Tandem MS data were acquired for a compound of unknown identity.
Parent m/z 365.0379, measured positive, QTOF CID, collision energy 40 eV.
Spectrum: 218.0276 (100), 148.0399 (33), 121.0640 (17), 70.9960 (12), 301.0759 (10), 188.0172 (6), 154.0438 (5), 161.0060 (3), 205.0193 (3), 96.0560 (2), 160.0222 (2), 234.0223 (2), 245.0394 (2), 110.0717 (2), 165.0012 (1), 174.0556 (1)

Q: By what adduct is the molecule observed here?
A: [M+H]+
Q: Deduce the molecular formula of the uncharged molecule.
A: C14H12N4O4S2
Q: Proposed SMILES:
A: Cn1ncnc1S(=O)(=O)Cc1csc(-c2ccc3c(c2)OCO3)n1
